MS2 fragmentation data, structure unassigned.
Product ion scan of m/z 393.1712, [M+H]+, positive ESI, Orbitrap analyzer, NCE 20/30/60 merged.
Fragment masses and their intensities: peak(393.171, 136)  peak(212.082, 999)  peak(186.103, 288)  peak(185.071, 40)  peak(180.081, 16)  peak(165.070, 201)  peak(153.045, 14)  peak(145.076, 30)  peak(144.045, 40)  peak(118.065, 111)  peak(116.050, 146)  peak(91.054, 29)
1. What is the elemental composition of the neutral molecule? C25H20N4O
2. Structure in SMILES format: Cc1ncc(NC(=O)NC2c3ccccc3-c3ccccc32)c(-c2ccccc2)n1
3. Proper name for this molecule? TrkA-IN-1
